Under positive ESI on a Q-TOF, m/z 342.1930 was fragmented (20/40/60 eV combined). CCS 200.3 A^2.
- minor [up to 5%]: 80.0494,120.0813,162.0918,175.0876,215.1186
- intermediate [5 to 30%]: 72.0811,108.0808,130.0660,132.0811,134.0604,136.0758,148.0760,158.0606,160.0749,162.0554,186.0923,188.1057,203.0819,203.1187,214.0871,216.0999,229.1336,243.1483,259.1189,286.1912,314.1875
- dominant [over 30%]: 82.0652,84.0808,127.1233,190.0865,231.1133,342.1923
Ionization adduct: [M+H]+. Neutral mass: 341.1852. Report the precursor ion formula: C18H24N5O2+. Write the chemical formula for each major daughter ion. 162.0554 C9H8NO2+; 84.0808 C5H10N+; 82.0652 C5H8N+. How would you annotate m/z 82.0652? C5H8N+. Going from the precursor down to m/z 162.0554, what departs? C9H16N4. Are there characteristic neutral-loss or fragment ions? 84.0808 = tetrahydropyridinium (piperidine type). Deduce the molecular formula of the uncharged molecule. C18H23N5O2. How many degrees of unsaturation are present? 10. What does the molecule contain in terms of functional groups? amide; secondary amine; benzene ring; piperidine. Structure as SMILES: n1nn(C2CCNCC2)c(C)c1C(=O)Nc1ccc2c(c1)CCCO2.
